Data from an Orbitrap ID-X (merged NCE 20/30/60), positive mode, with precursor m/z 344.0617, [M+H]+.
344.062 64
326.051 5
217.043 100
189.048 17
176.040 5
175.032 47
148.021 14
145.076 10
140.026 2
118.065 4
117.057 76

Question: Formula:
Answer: C17H14ClN3OS
Question: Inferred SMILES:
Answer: O=C(CSc1ncc(-c2ccccc2)[nH]1)Nc1cccc(Cl)c1
